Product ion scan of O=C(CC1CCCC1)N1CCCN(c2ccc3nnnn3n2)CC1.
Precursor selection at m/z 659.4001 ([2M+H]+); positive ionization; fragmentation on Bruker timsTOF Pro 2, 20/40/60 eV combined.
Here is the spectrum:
83.086;46 = C6H11+, 121.077;44 = C7H9N2+, 164.119;186, 180.139;45 = C11H18NO+
274.192;72, 330.204;999 = C16H24N7O+
